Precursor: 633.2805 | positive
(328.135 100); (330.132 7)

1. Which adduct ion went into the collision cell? [2M+Na]+
2. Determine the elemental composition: C17H23NO2S
3. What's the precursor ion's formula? C34H46N2NaO4S2+
4. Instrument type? Bruker timsTOF Pro 2
5. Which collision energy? stepped 20/40/60 eV
6. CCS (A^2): 250.1
